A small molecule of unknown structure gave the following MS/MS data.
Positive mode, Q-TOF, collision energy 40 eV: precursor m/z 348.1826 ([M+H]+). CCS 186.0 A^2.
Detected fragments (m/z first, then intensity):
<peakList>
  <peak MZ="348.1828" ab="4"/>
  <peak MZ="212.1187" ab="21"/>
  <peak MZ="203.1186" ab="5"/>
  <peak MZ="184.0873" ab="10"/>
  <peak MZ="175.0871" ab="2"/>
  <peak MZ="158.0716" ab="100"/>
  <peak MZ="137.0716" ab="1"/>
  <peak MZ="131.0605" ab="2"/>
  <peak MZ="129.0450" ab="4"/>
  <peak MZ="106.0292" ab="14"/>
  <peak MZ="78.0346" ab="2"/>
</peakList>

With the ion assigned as [M+H]+, the free molecule has mass 348.1826 - 1.0073 = 347.1753.
Within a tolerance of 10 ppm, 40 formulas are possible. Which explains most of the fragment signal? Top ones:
C17H22FN5O2 -1.2 ppm, 100%
C20H21N5O +2.1 ppm, 100%
C18H26N3O2P -2.7 ppm, 100%
C19H26ClN3O -3.2 ppm, 100%
C17H25N5OS -7.7 ppm, 100%
Equal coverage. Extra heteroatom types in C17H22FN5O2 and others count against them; C20H21N5O stands (+2.1 ppm, RDBE 13).
The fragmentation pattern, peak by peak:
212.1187 C13H14N3+, loss of C7H8N2O
203.1186 C12H15N2O+, loss of C8H7N3
184.0873 C11H10N3+, loss of C9H12N2O
158.0716 C9H8N3+, loss of C11H14N2O
106.0292 C6H4NO+, loss of C14H18N4
Parts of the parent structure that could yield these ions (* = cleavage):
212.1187 *C1CCN(c2ncnc3ccccc23)CC1
203.1186 *CCC(CC*)N(C)C(=O)c1cccnc1
106.0292 *C(=O)c1cccnc1
Everything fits CN(C(=O)c1cccnc1)C1CCN(c2ncnc3ccccc23)CC1, a C20H21N5O molecule.
